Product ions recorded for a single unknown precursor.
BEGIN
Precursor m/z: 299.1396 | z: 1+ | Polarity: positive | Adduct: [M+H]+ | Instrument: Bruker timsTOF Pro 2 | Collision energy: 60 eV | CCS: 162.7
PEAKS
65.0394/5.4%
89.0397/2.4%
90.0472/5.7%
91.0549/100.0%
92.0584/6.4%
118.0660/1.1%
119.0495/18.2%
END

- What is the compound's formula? C17H18N2O3
- Can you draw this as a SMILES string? CN(C)C(=O)c1cccc(COc2ccccc2C(N)=O)c1
- Compound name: 3-[(2-carbamoylphenoxy)methyl]-N,N-dimethylbenzamide
